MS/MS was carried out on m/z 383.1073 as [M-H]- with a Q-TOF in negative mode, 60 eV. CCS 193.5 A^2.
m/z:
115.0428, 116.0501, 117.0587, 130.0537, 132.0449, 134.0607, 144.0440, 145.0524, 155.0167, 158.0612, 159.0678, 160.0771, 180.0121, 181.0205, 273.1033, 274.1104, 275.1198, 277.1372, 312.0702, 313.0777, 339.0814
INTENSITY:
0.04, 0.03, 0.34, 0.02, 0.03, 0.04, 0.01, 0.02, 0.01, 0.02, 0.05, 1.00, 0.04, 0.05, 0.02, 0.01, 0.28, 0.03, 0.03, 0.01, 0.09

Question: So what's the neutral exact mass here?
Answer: 384.1144
Question: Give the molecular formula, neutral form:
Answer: C20H20N2O4S
Question: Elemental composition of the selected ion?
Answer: C20H19N2O4S-
Question: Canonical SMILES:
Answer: CC(=O)N1CCc2ccc(S(=O)(=O)Nc3ccc4oc(C)c(C)c4c3)cc21
Question: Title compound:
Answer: 1-acetyl-N-(2,3-dimethyl-1-benzofuran-5-yl)-2,3-dihydro-1H-indole-6-sulfonamide
